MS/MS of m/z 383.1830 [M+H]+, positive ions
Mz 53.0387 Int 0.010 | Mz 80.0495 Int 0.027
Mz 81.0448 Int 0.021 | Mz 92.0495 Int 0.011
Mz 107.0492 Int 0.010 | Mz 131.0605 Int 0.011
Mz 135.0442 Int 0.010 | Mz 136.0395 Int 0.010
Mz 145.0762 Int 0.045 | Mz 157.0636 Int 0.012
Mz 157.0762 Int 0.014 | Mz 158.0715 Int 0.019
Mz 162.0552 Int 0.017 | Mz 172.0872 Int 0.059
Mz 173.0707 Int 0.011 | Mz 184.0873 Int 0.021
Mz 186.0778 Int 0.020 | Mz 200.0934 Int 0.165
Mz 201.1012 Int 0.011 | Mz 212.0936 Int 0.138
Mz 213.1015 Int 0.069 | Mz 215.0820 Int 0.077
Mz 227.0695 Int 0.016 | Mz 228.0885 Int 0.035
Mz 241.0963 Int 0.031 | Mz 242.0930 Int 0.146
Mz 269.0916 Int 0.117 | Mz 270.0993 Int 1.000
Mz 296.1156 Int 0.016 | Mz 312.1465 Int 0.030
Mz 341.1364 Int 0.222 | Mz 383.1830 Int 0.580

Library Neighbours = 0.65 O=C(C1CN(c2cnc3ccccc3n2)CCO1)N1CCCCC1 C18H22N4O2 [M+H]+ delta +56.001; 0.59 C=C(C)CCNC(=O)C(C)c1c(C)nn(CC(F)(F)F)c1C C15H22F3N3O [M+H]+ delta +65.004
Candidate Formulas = C10H24FN10O3P (+0.7 ppm), C19H22N6O3 (+1.0 ppm), C13H28Cl2N8O (-1.5 ppm), C24H27FOS (-2.5 ppm), C18H26N2O7 (+4.5 ppm); 42 CHNOPSFCl formulas within 5 ppm
Formula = C19H22N6O3
Smiles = CC(Oc1ccc2c(c1)OCCn1cc(-c3ncnn3C(C)C)nc1-2)C(N)=O
Instrument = Orbitrap ID-X, MSn scans merged into one pseudo-MS2
Collision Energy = NCE 20/40/45/60 merged
